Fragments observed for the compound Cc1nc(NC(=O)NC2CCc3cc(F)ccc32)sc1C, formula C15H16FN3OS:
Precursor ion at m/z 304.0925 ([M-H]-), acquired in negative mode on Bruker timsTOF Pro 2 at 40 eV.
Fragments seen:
tall (over 30%): [127.0335; 112.0100]
medium (5 to 30%): [133.0449]
CCS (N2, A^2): 200.1
